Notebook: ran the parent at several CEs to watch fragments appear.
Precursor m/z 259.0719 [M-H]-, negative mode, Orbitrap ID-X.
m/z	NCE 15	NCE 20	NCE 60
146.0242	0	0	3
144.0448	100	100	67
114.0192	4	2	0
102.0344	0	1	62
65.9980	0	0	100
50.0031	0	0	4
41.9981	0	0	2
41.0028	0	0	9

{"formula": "C13H12N2O4", "smiles": "CC(NC(=O)c1cc(-c2ccccc2)on1)C(=O)O", "name": "(5-Phenylisoxazole-3-carbonyl)-L-alanine"}
